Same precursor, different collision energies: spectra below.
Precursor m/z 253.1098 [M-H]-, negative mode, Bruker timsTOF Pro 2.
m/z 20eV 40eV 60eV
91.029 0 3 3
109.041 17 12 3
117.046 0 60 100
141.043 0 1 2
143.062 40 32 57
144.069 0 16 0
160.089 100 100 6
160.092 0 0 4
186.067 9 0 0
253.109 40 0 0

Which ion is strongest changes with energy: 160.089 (C9H10N3-) at the low end, 117.046 (C7H5N2-) at the high end.
1. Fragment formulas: 160.089 C9H10N3-, 144.069 C9H8N2-, 143.062 C9H7N2-, 117.046 C7H5N2-, 109.041 C5H5N2O-
2. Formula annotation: C14H14N4O
3. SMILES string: CC(NC(=O)c1ccc[nH]1)c1nc2ccccc2[nH]1
4. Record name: N-[1-(1H-1,3-benzodiazol-2-yl)ethyl]-1H-pyrrole-2-carboxamide
